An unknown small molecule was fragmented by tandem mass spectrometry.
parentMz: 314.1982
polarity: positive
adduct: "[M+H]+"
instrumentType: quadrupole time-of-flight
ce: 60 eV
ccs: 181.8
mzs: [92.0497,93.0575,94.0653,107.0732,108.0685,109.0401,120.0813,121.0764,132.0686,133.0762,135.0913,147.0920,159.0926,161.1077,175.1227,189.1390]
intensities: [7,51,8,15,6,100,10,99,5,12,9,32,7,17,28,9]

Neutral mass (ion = [M+H]+): 314.1982 - 1.0073 = 313.1909 Da.
17 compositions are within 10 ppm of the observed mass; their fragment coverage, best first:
C17H23N5O +2.1 ppm, 100%
C14H24FN5O2 -1.5 ppm, 98%
C15H28N3O2P -3.2 ppm, 98%
C14H27N5OS -8.6 ppm, 98%
Fragment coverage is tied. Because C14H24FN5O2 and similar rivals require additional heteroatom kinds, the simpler C17H23N5O is chosen (+2.1 ppm; RDBE 9).
Taking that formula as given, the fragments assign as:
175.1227 C11H15N2+, loss of C6H9N3O
161.1077 C10H13N2+, loss of C7H11N3O
147.0920 C9H11N2+, loss of C8H13N3O
133.0762 C8H9N2+, loss of C9H15N3O
121.0764 C7H9N2+, loss of C10H15N3O
120.0813 C8H10N+, loss of C9H14N4O
109.0401 C5H5N2O+, loss of C12H19N3
107.0732 C7H9N+, loss of C10H15N4O
93.0575 C6H7N+, loss of C11H17N4O
Likely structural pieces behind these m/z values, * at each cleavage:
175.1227 *C1CCN(c2ccnc(C)c2)CC1
109.0401 *C(=O)c1cnn(C)c1
93.0575 *c1ccnc(C)c1
The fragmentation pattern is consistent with Cc1cc(N2CCC(CNC(=O)c3cnn(C)c3)CC2)ccn1, formula C17H23N5O.
